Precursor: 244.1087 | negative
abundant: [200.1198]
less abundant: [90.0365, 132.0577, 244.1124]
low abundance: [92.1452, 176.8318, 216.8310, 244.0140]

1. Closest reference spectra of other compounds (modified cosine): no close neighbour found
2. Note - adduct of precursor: [M-H]-
3. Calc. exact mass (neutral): 245.1164
4. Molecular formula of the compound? C13H15N3O2
5. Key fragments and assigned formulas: 200.1198 C12H14N3-; 132.0577 C7H6N3-; 90.0365 C6H4N-
6. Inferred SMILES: Cc1ccc(C#N)c(N2CCCC(C(=O)O)C2)n1
7. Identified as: 1-(3-cyano-6-methylpyridin-2-yl)piperidine-3-carboxylic acid
8. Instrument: Bruker timsTOF Pro 2
9. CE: stepped 20/40/60 eV
10. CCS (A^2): 169.7
